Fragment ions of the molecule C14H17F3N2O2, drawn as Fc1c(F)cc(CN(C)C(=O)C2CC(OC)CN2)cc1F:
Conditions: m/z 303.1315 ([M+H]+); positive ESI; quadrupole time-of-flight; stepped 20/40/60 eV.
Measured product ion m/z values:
68.050:18, 100.076:100, 145.027:19, 176.069:3, 212.069:2, 271.106:11, 303.132:81
CCS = 169.6
